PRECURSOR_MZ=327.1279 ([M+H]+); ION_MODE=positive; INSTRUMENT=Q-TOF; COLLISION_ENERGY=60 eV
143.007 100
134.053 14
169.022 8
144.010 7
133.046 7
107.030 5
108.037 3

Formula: C16H20ClFN2O2
Smiles: CC(=O)NCC(=O)NCC1(c2cccc(Cl)c2F)CCCC1
Name: N-{[1-(3-chloro-2-fluorophenyl)cyclopentyl]methyl}-2-acetamidoacetamide
